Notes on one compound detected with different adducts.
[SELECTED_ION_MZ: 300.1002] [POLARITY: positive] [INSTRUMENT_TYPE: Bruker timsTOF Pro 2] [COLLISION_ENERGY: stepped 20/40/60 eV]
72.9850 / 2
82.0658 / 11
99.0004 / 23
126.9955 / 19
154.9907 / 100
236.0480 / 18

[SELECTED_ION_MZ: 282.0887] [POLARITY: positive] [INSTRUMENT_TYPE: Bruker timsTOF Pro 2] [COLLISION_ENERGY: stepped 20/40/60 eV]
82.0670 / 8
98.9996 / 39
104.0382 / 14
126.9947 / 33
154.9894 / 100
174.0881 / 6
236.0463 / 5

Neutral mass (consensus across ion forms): 299.0929 from 300.1002 as [M+H]+; 299.0920 from 282.0887 as [M+H-H2O]+
FORMULA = C14H18ClNO4
FRAGMENTS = from the [M+H-H2O]+ precursor, 236.0463 C12H11ClNO2+, 154.9894 C7H4ClO2+, 126.9947 C6H4ClO+, 98.9996 C5H4Cl+
NAME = 4-chloro-N-[(3-ethoxy-1-hydroxycyclobutyl)methyl]-3-hydroxybenzamide
SMILES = CCOC1CC(O)(CNC(=O)c2ccc(Cl)c(O)c2)C1
